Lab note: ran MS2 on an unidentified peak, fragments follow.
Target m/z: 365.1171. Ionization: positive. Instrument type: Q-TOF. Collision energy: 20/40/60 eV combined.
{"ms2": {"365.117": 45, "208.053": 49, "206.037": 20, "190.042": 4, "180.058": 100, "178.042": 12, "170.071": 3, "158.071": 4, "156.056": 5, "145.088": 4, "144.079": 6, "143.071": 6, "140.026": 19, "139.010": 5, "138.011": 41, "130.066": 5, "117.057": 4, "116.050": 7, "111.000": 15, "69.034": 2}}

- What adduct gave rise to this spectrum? [M+H]+
- What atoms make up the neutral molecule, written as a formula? C20H17ClN4O
- Functional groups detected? aniline nitrogen; benzene ring; indole; pyrrolidine; aryl chloride
- 2D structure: Clc1ccccc1N1CCC(c2nc(-c3cccc4[nH]ccc34)no2)C1
